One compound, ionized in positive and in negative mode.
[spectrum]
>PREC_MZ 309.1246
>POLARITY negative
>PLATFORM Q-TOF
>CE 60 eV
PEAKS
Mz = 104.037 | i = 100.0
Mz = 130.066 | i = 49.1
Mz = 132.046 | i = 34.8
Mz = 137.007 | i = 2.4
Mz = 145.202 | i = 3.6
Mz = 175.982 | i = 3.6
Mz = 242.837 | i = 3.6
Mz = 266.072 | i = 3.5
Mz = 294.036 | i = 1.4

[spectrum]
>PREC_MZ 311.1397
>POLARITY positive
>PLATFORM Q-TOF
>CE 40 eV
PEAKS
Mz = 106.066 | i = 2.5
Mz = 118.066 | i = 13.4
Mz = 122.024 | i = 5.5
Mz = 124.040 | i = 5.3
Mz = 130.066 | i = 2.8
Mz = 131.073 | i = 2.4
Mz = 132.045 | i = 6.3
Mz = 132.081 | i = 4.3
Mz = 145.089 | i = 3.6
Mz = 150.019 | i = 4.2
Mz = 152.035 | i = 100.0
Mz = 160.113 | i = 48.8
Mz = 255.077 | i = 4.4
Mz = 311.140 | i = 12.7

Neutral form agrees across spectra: 310.1319 from 309.1246 as [M-H]-, 310.1324 from 311.1397 as [M+H]+.
1. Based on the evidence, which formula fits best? C18H18N2O3
2. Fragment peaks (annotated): from the [M-H]- precursor, 266.072 C15H10N2O3-, 132.046 C8H6NO-, 130.066 C9H8N-
3. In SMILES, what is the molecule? O=C(O)c1cncc(C(=O)N2CCCCCc3ccccc32)c1
